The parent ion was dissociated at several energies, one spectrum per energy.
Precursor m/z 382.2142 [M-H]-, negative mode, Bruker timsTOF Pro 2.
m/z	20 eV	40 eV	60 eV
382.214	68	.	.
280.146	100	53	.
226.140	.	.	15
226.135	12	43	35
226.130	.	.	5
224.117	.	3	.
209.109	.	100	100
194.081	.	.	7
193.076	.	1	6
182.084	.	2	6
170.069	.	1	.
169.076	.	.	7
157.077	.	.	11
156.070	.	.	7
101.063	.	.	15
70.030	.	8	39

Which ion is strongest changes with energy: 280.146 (C17H18N3O-) at the low end, 209.109 (C14H13N2-) at the high end.
fragments: 280.146 C17H18N3O-; 226.135 C14H16N3-; 209.109 C14H13N2-; 157.077 C10H9N2-; 70.030 C3H4NO-
formula: C22H29N3O3
smiles: O=C(CCOC1CCOCC1)N1CCCCC1c1nc(-c2ccccc2)c[nH]1
